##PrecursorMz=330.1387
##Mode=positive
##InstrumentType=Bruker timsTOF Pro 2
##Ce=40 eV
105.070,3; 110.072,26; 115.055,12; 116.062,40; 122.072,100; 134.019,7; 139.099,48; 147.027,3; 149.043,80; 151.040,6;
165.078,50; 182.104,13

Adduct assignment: [M+H]+. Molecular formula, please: C16H19N5OS. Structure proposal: O=C(NCc1nnc2n1CCC2)NC1CCSc2ccccc21.
